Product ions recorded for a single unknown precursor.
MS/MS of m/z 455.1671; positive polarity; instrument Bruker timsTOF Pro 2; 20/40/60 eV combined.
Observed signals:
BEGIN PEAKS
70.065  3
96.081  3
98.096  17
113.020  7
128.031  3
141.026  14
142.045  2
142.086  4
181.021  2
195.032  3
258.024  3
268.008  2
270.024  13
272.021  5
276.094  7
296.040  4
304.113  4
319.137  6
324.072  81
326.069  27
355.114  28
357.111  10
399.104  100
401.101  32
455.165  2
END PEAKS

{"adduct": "[M+H]+", "neutral_mass": "454.1583", "precursor_ion": "C21H26ClF2N4O3+", "fragments": "399.104 C17H18ClF2N4O3+; 355.114 C16H18ClF2N4O+; 324.072 C15H13ClF2N3O+", "neutral_losses": "C4H8 (butene) to 399.104; C5H8O2 (C5H8O2 (Boc group as isobutene + CO2)) to 355.114", "formula": "C21H25ClF2N4O3", "rdbe": "10", "groups": "aniline nitrogen; carbamate; benzene ring; piperidine; aryl fluoride; aryl chloride", "smiles": "c1cc(F)cc(F)c1-n1ncc(N2CCCC(N(C)C(=O)OC(C)(C)C)C2)c(Cl)c1=O"}
